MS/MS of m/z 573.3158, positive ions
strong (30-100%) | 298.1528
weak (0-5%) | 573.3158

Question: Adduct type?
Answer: [2M+Na]+
Question: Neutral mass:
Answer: 275.1634
Question: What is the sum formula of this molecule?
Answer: C15H21N3O2
Question: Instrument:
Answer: Bruker timsTOF Pro 2
Question: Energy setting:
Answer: 20/40/60 eV combined
Question: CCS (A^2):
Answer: 252.3
